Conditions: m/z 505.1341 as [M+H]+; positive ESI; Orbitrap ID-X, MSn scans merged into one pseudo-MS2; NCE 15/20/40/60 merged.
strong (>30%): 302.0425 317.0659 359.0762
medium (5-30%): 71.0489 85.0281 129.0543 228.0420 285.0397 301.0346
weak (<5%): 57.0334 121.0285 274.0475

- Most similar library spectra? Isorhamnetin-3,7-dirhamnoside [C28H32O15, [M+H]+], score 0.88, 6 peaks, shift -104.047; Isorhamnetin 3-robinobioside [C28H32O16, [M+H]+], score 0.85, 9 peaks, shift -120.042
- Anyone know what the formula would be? C24H24O12
- Major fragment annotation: 359.0762 C18H15O8+, 317.0659 C16H13O7+, 302.0425 C15H10O7+, 85.0281 C4H5O2+, 71.0489 C4H7O+
- What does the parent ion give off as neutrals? C6H10O4 (an anhydro-deoxyhexose) to 359.0762
- Classification: Phenylpropanoids and polyketides > Flavonoids > Flavonoid glycosides
- Detected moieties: ester, phenol, alcohol, methoxy, glycoside, benzene ring
- Compound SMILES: COc1cc(O)c2c(=O)c(OC3OC(C)C(O)C(O)C3O)c(-c3ccc(O)cc3)oc2c1OC(C)=O
